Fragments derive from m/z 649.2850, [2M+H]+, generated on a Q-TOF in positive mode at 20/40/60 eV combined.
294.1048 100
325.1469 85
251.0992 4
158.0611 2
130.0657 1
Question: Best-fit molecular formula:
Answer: C18H17FN4O
Question: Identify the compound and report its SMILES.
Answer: CNCc1cccc(NC(=O)c2ccn(-c3ccc(F)cc3)n2)c1
